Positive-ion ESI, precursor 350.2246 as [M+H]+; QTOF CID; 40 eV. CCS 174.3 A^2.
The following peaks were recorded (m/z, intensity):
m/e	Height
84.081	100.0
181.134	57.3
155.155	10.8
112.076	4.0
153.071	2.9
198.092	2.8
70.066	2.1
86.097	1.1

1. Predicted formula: C19H28FN3O2
2. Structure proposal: COc1cc(CCNC(=O)N2CCC(CN3CCCC3)C2)ccc1F
